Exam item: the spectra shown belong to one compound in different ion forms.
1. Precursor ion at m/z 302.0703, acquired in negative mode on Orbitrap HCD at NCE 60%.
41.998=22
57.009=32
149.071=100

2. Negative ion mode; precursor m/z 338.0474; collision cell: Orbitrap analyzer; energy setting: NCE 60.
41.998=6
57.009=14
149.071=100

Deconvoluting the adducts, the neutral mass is 303.0776 from 302.0703 as [M-H]-; 303.0780 from 338.0474 as [M+Cl]-.
1. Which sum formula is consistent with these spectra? C15H14ClN3O2
2. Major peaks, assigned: from the [M-H]- precursor, 57.009 CHN2O-; 41.998 CNO-
3. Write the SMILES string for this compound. Cc1ccccc1C(=O)NNC(=O)Nc1ccc(Cl)cc1
